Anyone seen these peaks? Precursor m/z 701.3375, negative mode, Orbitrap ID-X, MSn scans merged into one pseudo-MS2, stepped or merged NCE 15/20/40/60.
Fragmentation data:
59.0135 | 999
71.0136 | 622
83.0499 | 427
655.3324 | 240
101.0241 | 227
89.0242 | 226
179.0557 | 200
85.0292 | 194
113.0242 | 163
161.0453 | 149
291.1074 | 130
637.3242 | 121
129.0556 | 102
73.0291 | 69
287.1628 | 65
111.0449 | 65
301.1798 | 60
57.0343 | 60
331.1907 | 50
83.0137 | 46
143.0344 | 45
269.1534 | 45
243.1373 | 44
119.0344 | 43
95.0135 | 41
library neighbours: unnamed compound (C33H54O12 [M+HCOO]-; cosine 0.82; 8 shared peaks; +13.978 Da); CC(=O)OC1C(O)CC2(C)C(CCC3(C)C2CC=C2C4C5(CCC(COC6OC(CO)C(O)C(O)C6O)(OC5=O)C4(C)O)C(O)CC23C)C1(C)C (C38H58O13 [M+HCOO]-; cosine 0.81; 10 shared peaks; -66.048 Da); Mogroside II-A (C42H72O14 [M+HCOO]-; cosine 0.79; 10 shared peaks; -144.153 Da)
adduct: [M+HCOO]-
formula: C33H52O13
fragments: 655.3324 C33H51O13-, 179.0557 C6H11O6-, 101.0241 C4H5O3-, 89.0242 C3H5O3-, 85.0292 C4H5O2-, 83.0499 C5H7O-, 71.0136 C3H3O2-, 59.0135 C2H3O2-
neutral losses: CH2O2 (formic acid from the adduct) to 655.3324
class: Lipids and lipid-like molecules > Steroids and steroid derivatives > Steroidal glycosides
smiles: CC(O)(C(=O)C1CC1(CO)COC1OC(CO)C(O)C(O)C1O)C1C(O)CC2C3CC=C4CC(O)CC(O)C4(C)C3C(O)CC21C
